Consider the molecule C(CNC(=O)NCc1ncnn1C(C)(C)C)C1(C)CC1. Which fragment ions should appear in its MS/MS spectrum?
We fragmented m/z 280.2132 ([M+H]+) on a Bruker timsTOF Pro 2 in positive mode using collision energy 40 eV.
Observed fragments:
above 30% of base peak: m/z 99.0668 [C3H7N4+] 82.0404 [C3H4N3+] 70.0404 [C2H4N3+] 125.0462 [C4H5N4O+]
